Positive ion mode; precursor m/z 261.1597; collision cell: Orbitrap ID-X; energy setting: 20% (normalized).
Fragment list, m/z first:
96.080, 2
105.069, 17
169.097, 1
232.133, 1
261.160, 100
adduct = [M+H]+
formula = C15H20N2O2
smiles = N1CC2(CCN(CCc3ccccc3)CC2)OC1=O
name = fenspiride
